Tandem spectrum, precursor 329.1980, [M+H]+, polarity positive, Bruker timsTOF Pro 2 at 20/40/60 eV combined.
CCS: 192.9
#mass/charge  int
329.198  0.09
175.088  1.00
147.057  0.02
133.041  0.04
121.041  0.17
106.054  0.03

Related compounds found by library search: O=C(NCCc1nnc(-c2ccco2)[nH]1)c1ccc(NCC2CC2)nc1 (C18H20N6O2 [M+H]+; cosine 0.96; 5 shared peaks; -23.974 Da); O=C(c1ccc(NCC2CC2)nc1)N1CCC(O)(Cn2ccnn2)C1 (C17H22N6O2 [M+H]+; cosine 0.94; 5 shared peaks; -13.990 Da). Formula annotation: C18H24N4O2. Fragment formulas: 175.088 C10H11N2O+; 133.041 C7H5N2O+; 121.041 C6H5N2O+; 106.054 C6H6N2+. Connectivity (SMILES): O=C1CCC(NC(=O)c2ccc(NCC3CC3)nc2)C(C2CC2)N1.
